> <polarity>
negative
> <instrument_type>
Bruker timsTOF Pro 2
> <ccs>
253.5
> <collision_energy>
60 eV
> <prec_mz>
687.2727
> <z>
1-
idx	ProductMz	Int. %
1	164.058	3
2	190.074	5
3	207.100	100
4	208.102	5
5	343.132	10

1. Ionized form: [2M-H]-
2. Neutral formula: C16H17FN6O2
3. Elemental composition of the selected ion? C32H33F2N12O4-
4. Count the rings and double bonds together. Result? 11
5. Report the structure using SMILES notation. Cn1ncc2c(=O)[nH]c(NCCNC(=O)Cc3ccc(F)cc3)nc21
